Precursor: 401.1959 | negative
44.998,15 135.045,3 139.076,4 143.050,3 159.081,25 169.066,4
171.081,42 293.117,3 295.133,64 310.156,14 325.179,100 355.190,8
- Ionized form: [M+HCOO]-
- Neutral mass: 356.1988
- Candidate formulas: C16H29N4O3P (-0.1 ppm), C12H26F2N6O4 (-1.9 ppm), C22H28O4 (-3.0 ppm), C13H30FN4O4P (-3.3 ppm), C18H24N6O2 (+4.6 ppm); 21 CHNOPSFCl formulas within 5 ppm
- Anyone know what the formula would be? C22H28O4
- Which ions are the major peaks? 325.179 C21H25O3-, 310.156 C20H22O3-, 295.133 C19H19O3-, 171.081 C12H11O-, 159.081 C11H11O-
- Which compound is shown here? vamorolone
- Please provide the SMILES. CC1CC2C3CCC4=CC(=O)C=CC4(C)C3=CCC2(C)C1(O)C(=O)CO
- MS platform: Orbitrap ID-X, MSn scans merged into one pseudo-MS2
- Which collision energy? stepped or merged NCE 15/20/40/60
